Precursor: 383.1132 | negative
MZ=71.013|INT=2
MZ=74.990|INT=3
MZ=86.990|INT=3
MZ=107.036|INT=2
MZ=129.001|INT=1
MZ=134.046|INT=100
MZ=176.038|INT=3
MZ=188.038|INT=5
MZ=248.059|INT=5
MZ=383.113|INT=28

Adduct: [M-H]-
Formula: C14H20N6O5S
Precursor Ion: C14H19N6O5S-
Class: Nucleosides, nucleotides, and analogues > 5-deoxyribonucleosides > 5-deoxy-5-thionucleosides
Np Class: Carbohydrates; Nucleosides
Smiles: Nc1ncnc2c1ncn2C1OC(CSCCC(N)C(=O)O)C(O)C1O
Name: S-adenosylhomocysteine
Main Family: Hominidae
Instrument: Orbitrap ID-X
Collision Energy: NCE 20/30/60 merged
